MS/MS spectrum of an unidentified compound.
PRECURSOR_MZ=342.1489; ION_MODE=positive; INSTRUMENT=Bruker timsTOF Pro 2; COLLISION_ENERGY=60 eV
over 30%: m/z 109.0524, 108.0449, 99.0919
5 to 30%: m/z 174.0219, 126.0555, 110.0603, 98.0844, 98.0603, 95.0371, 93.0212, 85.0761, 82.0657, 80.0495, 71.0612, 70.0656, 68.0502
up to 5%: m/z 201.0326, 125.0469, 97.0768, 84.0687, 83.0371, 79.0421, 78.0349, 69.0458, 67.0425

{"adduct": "[M+H]+", "neutral_mass": "341.1409", "precursor_ion": "C15H24N3O4S+", "fragments": "109.0524 C6H7NO+, 108.0449 C6H6NO+, 99.0919 C5H11N2+", "formula": "C15H23N3O4S", "rdbe": "6", "groups": "amide; methoxy; sulfonamide; pyridine", "smiles": "COc1cncc(S(=O)(=O)N2CCCN(C(=O)C(C)C)CC2)c1", "name": "1-{4-[(5-methoxypyridin-3-yl)sulfonyl]-1,4-diazepan-1-yl}-2-methylpropan-1-one"}
